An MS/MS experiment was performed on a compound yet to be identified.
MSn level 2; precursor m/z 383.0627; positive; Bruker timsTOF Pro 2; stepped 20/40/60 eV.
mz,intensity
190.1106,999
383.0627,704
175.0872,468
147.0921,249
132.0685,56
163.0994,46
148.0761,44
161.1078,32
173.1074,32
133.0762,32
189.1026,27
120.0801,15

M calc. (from [M+H]+): 383.0627 - 1.0073 = 382.0554 Da
Accurate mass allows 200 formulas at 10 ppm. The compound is C17H16ClFN2O3S (0.0 ppm, 10 rings plus double bonds).
How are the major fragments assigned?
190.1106 C11H14N2O+, loss of C6H3ClFO2S
175.0872 C10H11N2O+, loss of C7H6ClFO2S
173.1074 C11H13N2+, loss of C6H4ClFO3S
161.1078 C10H13N2+, loss of C7H4ClFO3S
148.0761 C9H10NO+, loss of C8H7ClFNO2S
147.0921 C9H11N2+, loss of C8H6ClFO3S
133.0762 C8H9N2+, loss of C9H8ClFO3S
132.0685 C8H8N2+, loss of C9H9ClFO3S
Fragment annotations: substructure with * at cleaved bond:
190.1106 *Nc1ccc2c(c1)C(C)CC(=O)N2C
Pretty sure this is CC1CC(=O)N(C)c2ccc(NS(=O)(=O)c3cc(F)ccc3Cl)cc21 - formula checks out as C17H16ClFN2O3S.
